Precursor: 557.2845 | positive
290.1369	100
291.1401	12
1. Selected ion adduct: [2M+Na]+
2. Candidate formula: C14H21NO4
3. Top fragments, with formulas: 290.1369 C14H21NNaO4+
4. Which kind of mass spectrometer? Bruker timsTOF Pro 2
5. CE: 20 eV
6. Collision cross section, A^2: 231.6
